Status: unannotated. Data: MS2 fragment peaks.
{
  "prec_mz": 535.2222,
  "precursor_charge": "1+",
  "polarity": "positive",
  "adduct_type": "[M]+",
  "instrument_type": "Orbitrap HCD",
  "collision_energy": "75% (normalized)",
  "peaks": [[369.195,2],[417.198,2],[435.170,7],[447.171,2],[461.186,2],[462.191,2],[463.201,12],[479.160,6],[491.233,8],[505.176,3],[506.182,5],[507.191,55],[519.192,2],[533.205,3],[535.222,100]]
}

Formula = C33H31N2O5+
Smiles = O=C(O)c1ccc(C2=c3cc4c5c(c3Oc3c2cc2c6c3CCCN6CCC2)CCC[N+]=5CCC4)c(C(=O)O)c1
